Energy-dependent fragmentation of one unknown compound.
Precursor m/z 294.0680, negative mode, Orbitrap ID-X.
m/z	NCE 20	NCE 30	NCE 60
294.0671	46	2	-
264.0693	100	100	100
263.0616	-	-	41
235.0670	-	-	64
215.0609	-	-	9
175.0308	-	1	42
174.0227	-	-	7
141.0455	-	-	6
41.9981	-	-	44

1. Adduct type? [M-H]-
2. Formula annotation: C16H10FN3O2
3. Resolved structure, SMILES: O=Nc1c(-c2c(O)[nH]c3ccc(F)cc23)[nH]c2ccccc12
4. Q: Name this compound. 5'-fluoroindirubinoxime
